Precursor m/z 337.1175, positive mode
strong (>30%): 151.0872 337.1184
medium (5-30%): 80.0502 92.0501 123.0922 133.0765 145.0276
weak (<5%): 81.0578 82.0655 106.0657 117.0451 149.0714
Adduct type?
[M+H]+
Neutral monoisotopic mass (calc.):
336.1097
Elemental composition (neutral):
C14H16F4N2O3
The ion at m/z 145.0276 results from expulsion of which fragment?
C10H12N2O2
Structural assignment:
c1(C)ccc2c(n1)OCCN2C(=O)CCOCC(F)(F)C(F)F
Instrument:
Bruker timsTOF Pro 2
Energy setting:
stepped 20/40/60 eV
CCS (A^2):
168.2
